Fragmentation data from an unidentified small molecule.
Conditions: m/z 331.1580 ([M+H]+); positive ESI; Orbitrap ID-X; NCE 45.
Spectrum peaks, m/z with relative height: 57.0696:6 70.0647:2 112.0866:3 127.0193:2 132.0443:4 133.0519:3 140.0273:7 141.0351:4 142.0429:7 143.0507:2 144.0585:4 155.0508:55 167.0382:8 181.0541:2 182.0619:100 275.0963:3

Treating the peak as [M+H]+ leaves a neutral of 331.1580 - 1.0073 = 330.1507 Da.
formula_candidates=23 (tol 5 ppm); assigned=C17H22N4OS; error=-2.1 ppm; rdbe=9
Can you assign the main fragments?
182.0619 C7H10N4S+, loss of C10H13O
167.0382 C6H7N4S+, loss of C11H16O
57.0696 C4H9+, loss of C13H14N4OS; butyl cation
Fragment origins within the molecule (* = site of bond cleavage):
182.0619 *Cc1nn2c(C(C)C)nnc2s1
167.0382 *c1nn2c(C(C)C)nnc2s1
57.0696 *C(C)(C)C
Best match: C(C)(C)c1nnc2sc(COc3ccc(C(C)(C)C)cc3)nn12 [C17H22N4OS]
